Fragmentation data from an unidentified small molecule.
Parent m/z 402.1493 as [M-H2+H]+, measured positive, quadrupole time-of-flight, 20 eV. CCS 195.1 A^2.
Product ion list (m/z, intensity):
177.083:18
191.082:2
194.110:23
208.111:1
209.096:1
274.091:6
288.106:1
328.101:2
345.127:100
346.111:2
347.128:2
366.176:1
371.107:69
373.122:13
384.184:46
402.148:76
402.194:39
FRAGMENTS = 373.122 C19H21N2O4S+; 371.107 C19H19N2O4S+; 345.127 C18H21N2O3S+
FORMULA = C20H25N3O4S
RDBE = 10
GROUPS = amide; imide; methoxy; tertiary amine; urea; benzene ring; thiophene
SMILES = CNC(=O)NC(=O)CCN1CCc2cc(OC)c(OC)cc2C1c1cccs1
